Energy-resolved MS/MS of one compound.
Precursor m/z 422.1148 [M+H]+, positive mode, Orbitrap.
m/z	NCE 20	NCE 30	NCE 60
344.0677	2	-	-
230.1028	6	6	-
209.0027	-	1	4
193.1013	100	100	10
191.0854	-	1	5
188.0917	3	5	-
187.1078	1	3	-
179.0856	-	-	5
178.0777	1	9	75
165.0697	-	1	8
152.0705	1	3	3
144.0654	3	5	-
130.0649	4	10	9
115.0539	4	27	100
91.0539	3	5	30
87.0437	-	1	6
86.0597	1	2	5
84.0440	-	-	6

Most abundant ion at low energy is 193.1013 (C15H13+); at high energy it is 115.0539 (C9H7+).
MS2 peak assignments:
193.1013 C15H13+, 115.0539 C9H7+, 91.0539 C7H7+
Which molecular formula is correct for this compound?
C20H18F3N3O2S
Tentative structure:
Cn1cc(S(=O)(=O)N2Cc3ccccc3C(c3ccccc3)C2)c(C(F)(F)F)n1
